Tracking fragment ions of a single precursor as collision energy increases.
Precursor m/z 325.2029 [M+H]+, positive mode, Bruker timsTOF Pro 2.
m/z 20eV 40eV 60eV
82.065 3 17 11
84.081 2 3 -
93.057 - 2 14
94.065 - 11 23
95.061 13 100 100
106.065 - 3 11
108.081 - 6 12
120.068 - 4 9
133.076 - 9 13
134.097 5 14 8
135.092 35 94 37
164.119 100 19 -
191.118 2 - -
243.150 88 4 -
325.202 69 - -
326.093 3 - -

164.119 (C9H14N3+) is most intense at low collision energy but is overtaken by 95.061 (C5H7N2+) at high collision energy.
Give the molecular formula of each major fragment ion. 243.150 C15H19N2O+; 164.119 C9H14N3+; 135.092 C8H11N2+; 134.097 C9H12N+; 133.076 C8H9N2+; 108.081 C7H10N+; 106.065 C7H8N+; 95.061 C5H7N2+
Formula: C19H24N4O
Predicted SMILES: CC1Cc2ccccc2N1C(=O)CN1CCCC1c1cnn(C)c1
